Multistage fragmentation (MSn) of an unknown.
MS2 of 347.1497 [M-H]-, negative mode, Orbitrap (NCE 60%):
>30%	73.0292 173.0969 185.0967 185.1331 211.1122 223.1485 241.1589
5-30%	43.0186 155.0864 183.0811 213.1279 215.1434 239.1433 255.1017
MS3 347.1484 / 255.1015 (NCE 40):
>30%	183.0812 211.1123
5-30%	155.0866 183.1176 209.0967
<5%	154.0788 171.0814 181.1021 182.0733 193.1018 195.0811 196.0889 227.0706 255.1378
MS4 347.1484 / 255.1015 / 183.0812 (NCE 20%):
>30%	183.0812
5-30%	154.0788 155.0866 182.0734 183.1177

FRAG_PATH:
C19H23O6-, minus C3H8O3 gives C16H15O3-, minus C3H4O2 gives C13H11O-
What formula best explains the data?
C19H24O6
NP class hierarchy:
Terpenoids; Diterpenoids
Name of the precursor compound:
Gibberellin A54
Suggested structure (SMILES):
C=C1CC23CC1CCC2C12OC(=O)C(C)(C(O)CC1O)C2C3C(=O)O
Organism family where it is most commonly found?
Nectriaceae
